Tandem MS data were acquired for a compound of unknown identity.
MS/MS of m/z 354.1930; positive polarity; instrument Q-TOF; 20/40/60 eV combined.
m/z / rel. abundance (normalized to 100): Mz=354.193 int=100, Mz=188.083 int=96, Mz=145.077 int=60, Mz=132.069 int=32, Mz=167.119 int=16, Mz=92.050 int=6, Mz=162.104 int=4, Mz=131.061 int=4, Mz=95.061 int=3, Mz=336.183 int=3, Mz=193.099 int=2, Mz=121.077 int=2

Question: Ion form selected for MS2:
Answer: [M+H]+
Question: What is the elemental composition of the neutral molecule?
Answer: C19H23N5O2
Question: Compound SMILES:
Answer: C1(c2ccnn2C)OCCCC1C(=O)NCCc1nc2ccccc2[nH]1
